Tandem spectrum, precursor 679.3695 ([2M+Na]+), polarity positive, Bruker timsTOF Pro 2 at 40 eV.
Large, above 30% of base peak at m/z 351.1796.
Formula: C18H24N4O2.
